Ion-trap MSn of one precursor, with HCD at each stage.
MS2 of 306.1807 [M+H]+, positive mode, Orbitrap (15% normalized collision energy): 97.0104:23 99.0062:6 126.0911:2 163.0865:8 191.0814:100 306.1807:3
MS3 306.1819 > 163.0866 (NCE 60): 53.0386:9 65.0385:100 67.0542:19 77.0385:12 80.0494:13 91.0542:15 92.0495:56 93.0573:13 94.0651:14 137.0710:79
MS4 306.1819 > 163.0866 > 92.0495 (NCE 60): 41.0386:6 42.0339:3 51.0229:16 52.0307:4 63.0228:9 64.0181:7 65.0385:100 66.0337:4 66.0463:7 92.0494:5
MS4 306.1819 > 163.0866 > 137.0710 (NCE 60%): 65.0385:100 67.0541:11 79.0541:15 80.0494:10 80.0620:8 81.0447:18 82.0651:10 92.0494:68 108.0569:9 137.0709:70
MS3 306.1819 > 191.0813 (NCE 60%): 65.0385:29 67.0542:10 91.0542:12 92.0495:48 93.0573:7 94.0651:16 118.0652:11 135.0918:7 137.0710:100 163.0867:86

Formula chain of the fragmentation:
C16H24N3O3+ -(C7H13NO2)-> C9H11N2O+ -(C3H5NO)-> C6H6N+
C16H24N3O3+ -(C7H13NO2)-> C9H11N2O+ -(C2H2)-> C7H9N2O+
C16H24N3O3+ -(C6H13NO)-> C10H11N2O2+
- Which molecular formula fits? C16H23N3O3
- Enter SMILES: CC(C(=O)NCC1CCOCC1)n1nc2c(cc1=O)CCC2
